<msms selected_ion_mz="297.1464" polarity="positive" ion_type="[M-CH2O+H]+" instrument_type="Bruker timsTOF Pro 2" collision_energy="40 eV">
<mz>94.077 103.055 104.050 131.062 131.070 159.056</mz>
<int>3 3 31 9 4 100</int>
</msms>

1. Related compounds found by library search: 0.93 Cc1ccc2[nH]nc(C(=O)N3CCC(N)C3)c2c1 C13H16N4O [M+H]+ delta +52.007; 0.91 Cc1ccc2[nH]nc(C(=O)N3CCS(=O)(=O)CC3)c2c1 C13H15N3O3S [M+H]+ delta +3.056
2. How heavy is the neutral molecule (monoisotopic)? 326.1491
3. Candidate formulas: C16H18N6O2 (+1.7 ppm), C14H28FO3PS (+4.9 ppm), C13H22N6O2S (-8.6 ppm), C14H28Cl2N2O2 (-9.5 ppm); 47 CHNOPSFCl formulas within 10 ppm
4. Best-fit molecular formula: C16H18N6O2
5. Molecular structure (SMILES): COC1CN(C(=O)c2cc(C)cc3c[nH]nc23)CC1c1c[nH]nn1
